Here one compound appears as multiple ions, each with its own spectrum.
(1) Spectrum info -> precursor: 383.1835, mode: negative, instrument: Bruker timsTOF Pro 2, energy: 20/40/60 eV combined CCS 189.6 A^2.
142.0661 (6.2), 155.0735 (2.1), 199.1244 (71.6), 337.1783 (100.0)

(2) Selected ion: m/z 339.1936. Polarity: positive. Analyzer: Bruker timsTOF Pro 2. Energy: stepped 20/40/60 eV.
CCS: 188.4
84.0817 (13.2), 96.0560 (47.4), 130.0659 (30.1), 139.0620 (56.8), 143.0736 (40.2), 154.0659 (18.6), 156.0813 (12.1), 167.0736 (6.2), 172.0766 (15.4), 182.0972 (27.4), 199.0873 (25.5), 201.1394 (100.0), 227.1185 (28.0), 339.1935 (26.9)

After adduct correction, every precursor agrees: 338.1853 from 383.1835 as [M+HCOO]-, 338.1863 from 339.1936 as [M+H]+.
FORMULA: C18H22N6O
FRAGMENTS: from the [M+HCOO]- precursor, 337.1783 C18H21N6O-; 199.1244 C13H15N2-; 142.0661 C10H8N-
SMILES: Cn1cnc(CNC(=O)N2CCC(c3c[nH]c4ccccc34)CC2)n1
